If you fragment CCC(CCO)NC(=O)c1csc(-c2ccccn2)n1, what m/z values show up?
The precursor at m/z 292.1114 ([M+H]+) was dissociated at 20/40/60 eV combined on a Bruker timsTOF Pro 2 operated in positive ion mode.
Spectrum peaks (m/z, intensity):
```text
78.0352;0.074 <C5H4N+>
105.0459;0.021
122.0070;0.077
134.0067;0.033
161.0176;0.376 <C8H5N2S+>
188.0283;0.108 <C9H6N3S+>
189.0129;1.000 <C9H5N2OS+>
206.0387;0.353 <C9H8N3OS+>
207.0232;0.052
246.0704;0.039 <C12H12N3OS+>
274.1015;0.167 <C14H16N3OS+>
292.1119;0.251 <C14H18N3O2S+>
```
CCS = 168.4
